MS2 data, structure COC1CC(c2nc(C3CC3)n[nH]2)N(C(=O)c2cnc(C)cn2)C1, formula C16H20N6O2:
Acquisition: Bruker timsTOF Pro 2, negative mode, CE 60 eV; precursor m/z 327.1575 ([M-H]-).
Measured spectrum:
148.087 = 1000 (C8H10N3-) | 134.072 = 698 (C7H8N3-) | 146.071 = 366 (C8H8N3-) | 91.031 = 337 (C5H3N2-) | 158.070 = 165 | 118.040 = 156 (C6H4N3-) | 147.079 = 131 | 105.045 = 127 (C6H5N2-)
Ion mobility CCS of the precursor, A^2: 178.8
